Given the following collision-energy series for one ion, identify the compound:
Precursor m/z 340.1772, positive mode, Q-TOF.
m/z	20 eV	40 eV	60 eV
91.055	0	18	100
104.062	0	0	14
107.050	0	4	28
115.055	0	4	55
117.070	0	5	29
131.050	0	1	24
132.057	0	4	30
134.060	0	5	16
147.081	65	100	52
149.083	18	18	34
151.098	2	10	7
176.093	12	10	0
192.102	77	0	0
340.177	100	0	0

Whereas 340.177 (C18H22N5O2+) is the most intense fragment under gentle conditions, 91.055 (C7H7+) prevails under harsh ones.
1. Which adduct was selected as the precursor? [M+H]+
2. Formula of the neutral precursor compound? C18H21N5O2
3. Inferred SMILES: CCc1nn(C)c2[nH]nc(NC(=O)C3CCc4ccc(OC)cc43)c12
